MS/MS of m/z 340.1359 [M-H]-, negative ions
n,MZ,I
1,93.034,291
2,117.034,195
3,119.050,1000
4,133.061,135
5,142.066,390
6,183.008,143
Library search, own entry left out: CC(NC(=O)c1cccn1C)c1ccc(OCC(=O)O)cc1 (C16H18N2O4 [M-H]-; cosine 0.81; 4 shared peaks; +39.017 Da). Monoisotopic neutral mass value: 341.1439. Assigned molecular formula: C17H21F2NO4. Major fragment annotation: 142.066 C10H8N-, 119.050 C8H7O-, 117.034 C8H5O-, 93.034 C6H5O-. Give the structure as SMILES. CC(NC(=O)C1CCC(F)(F)CC1)c1ccc(OCC(=O)O)cc1. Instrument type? Bruker timsTOF Pro 2. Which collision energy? 60 eV. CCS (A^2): 199.2.
